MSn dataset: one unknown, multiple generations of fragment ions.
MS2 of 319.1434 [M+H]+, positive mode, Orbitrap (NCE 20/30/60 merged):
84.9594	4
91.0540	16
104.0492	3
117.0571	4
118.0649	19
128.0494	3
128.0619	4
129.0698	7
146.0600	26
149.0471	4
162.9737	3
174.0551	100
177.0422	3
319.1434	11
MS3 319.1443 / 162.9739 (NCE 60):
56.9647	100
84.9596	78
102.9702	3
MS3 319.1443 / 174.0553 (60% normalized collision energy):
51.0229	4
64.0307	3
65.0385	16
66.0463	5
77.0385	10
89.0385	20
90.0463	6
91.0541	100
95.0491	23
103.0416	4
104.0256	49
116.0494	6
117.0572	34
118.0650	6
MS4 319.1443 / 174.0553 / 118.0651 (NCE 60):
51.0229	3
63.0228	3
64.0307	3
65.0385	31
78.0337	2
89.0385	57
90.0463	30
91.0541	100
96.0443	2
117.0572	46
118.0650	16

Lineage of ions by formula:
C20H19N2O2+, minus C10H11N gives C10H8NO2+, minus C2O2 gives C8H8N+
formula: C20H18N2O2
smiles: COc1c(C(=O)N2CC=C(c3ccccc3)C2)[nH]c2ccccc12
